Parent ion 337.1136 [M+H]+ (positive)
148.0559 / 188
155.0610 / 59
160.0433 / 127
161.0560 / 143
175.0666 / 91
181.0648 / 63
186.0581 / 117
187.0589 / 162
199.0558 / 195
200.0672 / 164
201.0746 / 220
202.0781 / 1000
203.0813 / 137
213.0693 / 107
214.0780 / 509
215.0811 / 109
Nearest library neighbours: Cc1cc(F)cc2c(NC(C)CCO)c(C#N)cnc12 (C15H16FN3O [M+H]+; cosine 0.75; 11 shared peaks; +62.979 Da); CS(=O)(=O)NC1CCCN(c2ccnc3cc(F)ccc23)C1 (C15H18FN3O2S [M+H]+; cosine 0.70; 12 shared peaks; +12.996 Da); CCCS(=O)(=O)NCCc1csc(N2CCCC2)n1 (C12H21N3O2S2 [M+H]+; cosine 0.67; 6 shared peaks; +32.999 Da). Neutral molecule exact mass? 336.1056. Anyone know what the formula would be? C15H17FN4O2S. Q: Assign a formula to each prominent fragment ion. 214.0780 C12H9FN3+, 202.0781 C11H9FN3+, 175.0666 C10H8FN2+. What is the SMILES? CCS(=O)(=O)NCCNc1c(C#N)cnc2c(C)cc(F)cc12. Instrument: Bruker timsTOF Pro 2. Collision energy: 60 eV. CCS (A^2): 175.9.
